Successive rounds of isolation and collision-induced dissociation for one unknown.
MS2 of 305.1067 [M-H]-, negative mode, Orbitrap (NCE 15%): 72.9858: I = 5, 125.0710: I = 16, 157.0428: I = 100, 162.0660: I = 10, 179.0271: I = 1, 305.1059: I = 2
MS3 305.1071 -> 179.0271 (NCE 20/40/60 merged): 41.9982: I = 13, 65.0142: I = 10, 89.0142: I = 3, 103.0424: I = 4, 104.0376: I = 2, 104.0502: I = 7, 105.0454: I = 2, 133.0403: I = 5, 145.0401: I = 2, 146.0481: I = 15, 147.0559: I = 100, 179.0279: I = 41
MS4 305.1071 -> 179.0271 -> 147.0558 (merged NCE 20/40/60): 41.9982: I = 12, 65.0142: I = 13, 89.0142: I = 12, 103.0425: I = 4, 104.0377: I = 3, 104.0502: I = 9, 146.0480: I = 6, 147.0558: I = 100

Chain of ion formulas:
C14H17N4O2S- -(C6H10N2O)-> C8H7N2OS- -(S)-> C8H7N2O-
{"formula": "C14H18N4O2S", "smiles": "Cc1cc(C)n(NC(=S)NC(=O)CC(C)C)c(=O)c1C#N"}
